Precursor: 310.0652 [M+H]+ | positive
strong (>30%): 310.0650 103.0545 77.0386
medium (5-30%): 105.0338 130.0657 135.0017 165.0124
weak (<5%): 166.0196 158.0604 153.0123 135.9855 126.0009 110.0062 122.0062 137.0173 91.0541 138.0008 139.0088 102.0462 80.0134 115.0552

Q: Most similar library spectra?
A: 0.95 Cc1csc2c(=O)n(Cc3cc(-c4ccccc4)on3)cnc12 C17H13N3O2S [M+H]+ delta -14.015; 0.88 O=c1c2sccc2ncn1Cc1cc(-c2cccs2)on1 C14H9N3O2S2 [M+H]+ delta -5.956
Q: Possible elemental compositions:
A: C16H11N3O2S (+2.3 ppm), C8H15N5O4S2 (+4.5 ppm), C10H13F2N3O4S (-5.0 ppm), C9H14ClFN5O2P (+7.0 ppm), C9H8FN9OS (+7.3 ppm); 61 CHNOPSFCl formulas within 10 ppm
Q: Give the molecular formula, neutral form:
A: C16H11N3O2S
Q: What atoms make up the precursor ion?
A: C16H12N3O2S+
Q: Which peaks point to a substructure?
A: 77.0386 = phenyl
Q: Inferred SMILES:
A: O=c1c2sccc2ncn1Cc1cc(-c2ccccc2)on1
Q: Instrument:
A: Bruker timsTOF Pro 2
Q: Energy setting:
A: stepped 20/40/60 eV
Q: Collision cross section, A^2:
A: 174.1
